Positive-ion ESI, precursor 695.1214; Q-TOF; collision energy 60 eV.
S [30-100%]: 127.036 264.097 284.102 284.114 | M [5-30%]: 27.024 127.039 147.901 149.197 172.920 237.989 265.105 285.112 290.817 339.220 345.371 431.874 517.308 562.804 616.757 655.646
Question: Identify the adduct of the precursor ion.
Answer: [2M+H]+
Question: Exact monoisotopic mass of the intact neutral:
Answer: 347.0574
Question: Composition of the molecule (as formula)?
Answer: C13H15F2N3O2S2
Question: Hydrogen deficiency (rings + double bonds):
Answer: 7
Question: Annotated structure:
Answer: C(c1nnc(NS(=O)(=O)Cc2ccc(F)cc2F)s1)C(C)C
